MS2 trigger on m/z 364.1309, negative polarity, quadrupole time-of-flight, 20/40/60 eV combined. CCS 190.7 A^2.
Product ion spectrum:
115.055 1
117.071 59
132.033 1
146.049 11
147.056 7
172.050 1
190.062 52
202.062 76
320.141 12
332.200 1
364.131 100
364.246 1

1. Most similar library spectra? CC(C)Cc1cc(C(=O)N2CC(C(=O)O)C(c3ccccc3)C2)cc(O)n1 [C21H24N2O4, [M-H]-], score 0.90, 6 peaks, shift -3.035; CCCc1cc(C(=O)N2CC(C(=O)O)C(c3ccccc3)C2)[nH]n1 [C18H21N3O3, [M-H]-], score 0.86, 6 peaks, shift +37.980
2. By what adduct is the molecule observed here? [M-H]-
3. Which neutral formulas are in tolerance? C20H19N3O4 (+1.7 ppm), C16H26F2NO2PS (-2.2 ppm), C10H20FN9O3S (-3.3 ppm), C14H24ClN3O6 (+7.7 ppm), C12H26ClF2N3O3S (+8.3 ppm); 86 CHNOPSFCl formulas within 10 ppm
4. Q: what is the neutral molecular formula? C20H19N3O4
5. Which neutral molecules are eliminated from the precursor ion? CO2 (carbon dioxide) to 320.141
6. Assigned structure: Cn1c(=O)[nH]c2ccc(C(=O)N3CC(C(=O)O)C(c4ccccc4)C3)cc21
